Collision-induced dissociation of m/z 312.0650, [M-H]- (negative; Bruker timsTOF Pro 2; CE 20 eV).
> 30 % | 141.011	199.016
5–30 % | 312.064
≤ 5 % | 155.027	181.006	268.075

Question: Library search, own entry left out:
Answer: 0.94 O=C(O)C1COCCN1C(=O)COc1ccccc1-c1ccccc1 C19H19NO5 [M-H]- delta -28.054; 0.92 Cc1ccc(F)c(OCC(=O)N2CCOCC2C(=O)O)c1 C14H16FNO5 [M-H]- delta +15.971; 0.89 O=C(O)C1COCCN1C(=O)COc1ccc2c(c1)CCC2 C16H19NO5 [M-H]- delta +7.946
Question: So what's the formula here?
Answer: C14H16ClNO5
Question: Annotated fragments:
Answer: 181.006 C9H6ClO2-, 141.011 C7H6ClO-
Question: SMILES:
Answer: Cc1cc(OCC(=O)N2CCOCC2C(=O)O)ccc1Cl
